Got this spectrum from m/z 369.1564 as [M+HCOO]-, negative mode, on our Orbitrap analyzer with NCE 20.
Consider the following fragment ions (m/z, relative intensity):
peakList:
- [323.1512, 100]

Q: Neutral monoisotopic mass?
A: 324.1586
Q: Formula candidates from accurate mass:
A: C10H21F5N4O2 (-0.8 ppm), C18H20N4O2 (-1.3 ppm), C13H20F4N4O (+2.7 ppm), C12H26Cl2N6 (-4.3 ppm); 19 CHNOPSFCl formulas within 5 ppm
Q: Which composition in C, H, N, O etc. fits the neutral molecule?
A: C18H20N4O2
Q: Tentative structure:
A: n1(C2CCOCC2)cc(NC(=O)Cn2ccc3ccccc32)cn1
